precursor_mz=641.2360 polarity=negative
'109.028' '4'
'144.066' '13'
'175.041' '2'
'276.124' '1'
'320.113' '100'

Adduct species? [2M-H]-. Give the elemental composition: C16H19NO6. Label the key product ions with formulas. 320.113 C16H18NO6-, 144.066 C6H10NO3-, 109.028 C6H5O2-. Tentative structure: CC1Oc2ccccc2OC1C(=O)NC1(C(=O)O)CCOCC1. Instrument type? Bruker timsTOF Pro 2. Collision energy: 40 eV. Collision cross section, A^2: 238.9.
